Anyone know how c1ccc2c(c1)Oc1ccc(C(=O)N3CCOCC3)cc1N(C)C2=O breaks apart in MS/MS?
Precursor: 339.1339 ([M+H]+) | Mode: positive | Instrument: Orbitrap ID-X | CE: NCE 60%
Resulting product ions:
42.0338; 21 / 70.0285; 129 / 114.0548; 20 / 119.0125; 33 / 121.0757; 42
137.0704; 21 / 149.0707; 22 / 167.0728; 89 / 168.0807; 179 / 177.1020; 37
180.0806; 129 / 183.0438; 78 / 195.0442; 23 / 195.0676; 80 / 196.0755; 999
198.0911; 51 / 208.0756; 121 / 209.0471; 25 / 224.0704; 458 / 252.0653; 440
